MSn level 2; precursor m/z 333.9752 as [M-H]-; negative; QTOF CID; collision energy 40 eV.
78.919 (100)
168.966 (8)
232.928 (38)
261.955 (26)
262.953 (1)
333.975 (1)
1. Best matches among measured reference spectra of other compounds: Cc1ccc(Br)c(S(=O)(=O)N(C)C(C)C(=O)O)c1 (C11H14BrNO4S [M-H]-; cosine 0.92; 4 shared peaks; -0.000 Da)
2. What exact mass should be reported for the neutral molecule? 334.9827
3. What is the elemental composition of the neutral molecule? C11H14BrNO4S
4. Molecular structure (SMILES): Cc1cc(Br)cc(S(=O)(=O)N(C)C(C)C(=O)O)c1
